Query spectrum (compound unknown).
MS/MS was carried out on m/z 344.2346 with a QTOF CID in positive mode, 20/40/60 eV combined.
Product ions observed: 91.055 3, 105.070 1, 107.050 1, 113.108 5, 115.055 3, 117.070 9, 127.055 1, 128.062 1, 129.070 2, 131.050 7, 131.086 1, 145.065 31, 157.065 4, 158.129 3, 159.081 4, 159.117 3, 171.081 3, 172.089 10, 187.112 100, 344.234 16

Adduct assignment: [M+H]+
Formula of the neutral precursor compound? C20H29N3O2
Please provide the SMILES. c12ccccc1c(C)c(C(NC(=O)CN1CCN(C)CC1)C(C)C)o2
